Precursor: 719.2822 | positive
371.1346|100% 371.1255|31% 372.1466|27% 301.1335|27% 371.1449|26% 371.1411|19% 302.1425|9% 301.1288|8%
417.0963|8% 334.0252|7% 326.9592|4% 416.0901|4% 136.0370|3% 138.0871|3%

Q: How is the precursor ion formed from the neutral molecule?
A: [2M+Na]+
Q: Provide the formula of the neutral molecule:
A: C16H20F4N2O2
Q: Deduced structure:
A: C1CC(C(F)(F)F)N(Cc2cccc(OC)c2F)CC1NC(C)=O
Q: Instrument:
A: Bruker timsTOF Pro 2
Q: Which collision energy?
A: 60 eV
Q: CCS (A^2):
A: 247.0
